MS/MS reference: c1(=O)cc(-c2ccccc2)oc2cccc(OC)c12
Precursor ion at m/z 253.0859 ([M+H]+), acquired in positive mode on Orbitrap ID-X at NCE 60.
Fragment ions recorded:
mz,intensity,formula
105.0336,5,
108.0207,36,
136.0157,39,
153.0702,3,
154.0781,2,
181.0652,3,
210.0681,51,C14H10O2+
237.0553,33,C15H9O3+
238.0630,100,C15H10O3+
253.0864,3,C16H13O3+
